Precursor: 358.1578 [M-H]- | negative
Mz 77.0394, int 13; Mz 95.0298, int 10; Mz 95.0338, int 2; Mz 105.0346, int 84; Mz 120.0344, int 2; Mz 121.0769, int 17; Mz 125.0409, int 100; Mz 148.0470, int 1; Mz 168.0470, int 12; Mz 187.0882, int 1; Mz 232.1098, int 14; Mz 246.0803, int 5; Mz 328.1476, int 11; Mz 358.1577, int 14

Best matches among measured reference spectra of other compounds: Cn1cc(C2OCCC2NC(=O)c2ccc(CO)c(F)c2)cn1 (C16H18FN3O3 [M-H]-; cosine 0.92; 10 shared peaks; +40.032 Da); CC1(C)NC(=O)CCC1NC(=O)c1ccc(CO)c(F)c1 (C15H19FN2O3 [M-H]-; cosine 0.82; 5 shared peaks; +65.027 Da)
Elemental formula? C19H22FN3O3
What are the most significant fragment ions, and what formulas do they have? 168.0470 C8H7FNO2-, 125.0409 C7H6FO-, 121.0769 C7H9N2-, 105.0346 C7H5O-, 77.0394 C6H5-
Structure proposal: O=C(NC1CCOC1c1cnn(CC2CC2)c1)c1ccc(CO)c(F)c1
Which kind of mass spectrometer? Bruker timsTOF Pro 2
CE: 40 eV
CCS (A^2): 192.6
